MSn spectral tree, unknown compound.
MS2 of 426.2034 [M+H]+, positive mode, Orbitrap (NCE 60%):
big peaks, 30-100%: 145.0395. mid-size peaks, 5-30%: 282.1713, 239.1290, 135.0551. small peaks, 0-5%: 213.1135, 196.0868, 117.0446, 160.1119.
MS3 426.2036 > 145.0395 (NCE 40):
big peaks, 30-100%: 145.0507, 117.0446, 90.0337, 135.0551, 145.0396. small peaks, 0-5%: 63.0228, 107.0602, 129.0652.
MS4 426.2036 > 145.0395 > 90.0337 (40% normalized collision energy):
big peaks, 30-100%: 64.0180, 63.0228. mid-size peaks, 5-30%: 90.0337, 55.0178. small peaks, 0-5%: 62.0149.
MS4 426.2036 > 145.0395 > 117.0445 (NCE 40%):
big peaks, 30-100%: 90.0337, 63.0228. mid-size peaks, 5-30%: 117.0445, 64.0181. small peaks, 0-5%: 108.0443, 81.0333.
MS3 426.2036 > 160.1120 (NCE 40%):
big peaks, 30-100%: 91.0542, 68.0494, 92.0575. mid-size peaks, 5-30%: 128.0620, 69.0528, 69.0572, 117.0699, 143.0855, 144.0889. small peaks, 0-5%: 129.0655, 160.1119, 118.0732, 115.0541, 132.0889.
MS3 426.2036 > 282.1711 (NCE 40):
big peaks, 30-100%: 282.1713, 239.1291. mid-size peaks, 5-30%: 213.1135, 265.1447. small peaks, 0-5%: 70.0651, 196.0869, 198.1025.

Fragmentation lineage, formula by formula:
C24H24N7O+ -(C16H19N5)-> C8H5N2O+ -(C2HNO)-> C6H4N+
C24H24N7O+ -(C16H19N5)-> C8H5N2O+ -(CO)-> C7H5N2+
C24H24N7O+ -(C8H4N2O)-> C16H20N5+
Q: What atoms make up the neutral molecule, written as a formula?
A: C24H23N7O
Q: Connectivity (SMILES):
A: O=C(c1ccc2nc[nH]c2c1)N1CCN(c2nc(-c3ccccn3)nc3c2CCC3)CC1
